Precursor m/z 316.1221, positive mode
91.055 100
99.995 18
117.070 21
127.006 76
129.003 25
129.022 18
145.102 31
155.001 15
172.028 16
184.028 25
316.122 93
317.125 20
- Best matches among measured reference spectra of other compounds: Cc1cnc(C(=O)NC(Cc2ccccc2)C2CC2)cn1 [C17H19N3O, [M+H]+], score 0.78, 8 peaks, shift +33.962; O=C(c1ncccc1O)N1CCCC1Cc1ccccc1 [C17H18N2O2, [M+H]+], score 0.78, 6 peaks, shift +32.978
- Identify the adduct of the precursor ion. [M+H]+
- What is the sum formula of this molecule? C17H18ClN3O
- Proposed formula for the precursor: C17H19ClN3O+
- Identify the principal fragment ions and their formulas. 184.028 C7H7ClN3O+; 172.028 C6H7ClN3O+; 155.001 C6H4ClN2O+; 145.102 C11H13+; 129.022 C5H6ClN2+; 127.006 C5H4ClN2+; 117.070 C9H9+; 91.055 C7H7+
- Identify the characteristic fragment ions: 91.055 = benzyl/tropylium
- Any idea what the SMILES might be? Cc1ncc(Cl)c(C(=O)N2CCCC(c3ccccc3)C2)n1
- MS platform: Bruker timsTOF Pro 2
- Energy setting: 20/40/60 eV combined
- CCS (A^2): 164.3
